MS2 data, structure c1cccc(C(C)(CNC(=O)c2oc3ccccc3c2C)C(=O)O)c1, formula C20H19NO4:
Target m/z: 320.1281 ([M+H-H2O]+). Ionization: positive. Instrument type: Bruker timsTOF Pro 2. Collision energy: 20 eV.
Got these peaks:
292.1333 90 C19H18NO2+, 188.0717 6 C11H10NO2+, 159.0445 100 C10H7O2+
